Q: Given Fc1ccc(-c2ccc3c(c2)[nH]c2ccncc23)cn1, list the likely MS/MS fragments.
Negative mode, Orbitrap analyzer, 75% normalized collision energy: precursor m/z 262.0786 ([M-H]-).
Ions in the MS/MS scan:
50.0031 = 12 | 165.0450 = 7 "C11H5N2-" | 167.0606 = 19 "C11H7N2-" | 191.0606 = 48 | 215.0606 = 24 | 216.0557 = 14 | 235.0665 = 16 | 236.0620 = 21 | 240.0557 = 15 | 242.0713 = 23 "C16H8N3-" | 260.0620 = 49 | 262.0775 = 100 "C16H9FN3-"
